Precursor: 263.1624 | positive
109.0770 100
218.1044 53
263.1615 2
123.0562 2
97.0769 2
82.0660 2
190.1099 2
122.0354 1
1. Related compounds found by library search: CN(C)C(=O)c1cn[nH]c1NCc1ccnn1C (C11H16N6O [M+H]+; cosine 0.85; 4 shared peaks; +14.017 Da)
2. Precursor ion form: [M+H]+
3. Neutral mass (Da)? 262.1542
4. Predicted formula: C12H18N6O
5. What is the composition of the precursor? C12H19N6O+
6. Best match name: 5-{[(1,5-dimethyl-1H-pyrazol-3-yl)methyl]amino}-N,N-dimethyl-1H-pyrazole-4-carboxamide
7. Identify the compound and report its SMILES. Cc1cc(CNc2[nH]ncc2C(=O)N(C)C)nn1C
8. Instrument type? Bruker timsTOF Pro 2
9. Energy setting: 20/40/60 eV combined
